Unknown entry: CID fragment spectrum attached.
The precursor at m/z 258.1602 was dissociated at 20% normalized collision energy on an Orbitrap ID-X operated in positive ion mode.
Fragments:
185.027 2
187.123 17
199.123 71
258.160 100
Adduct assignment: [M+H]+. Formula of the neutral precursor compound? C15H19N3O. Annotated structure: CC(=O)NCc1cn(-c2ccccc2)nc1C(C)C.
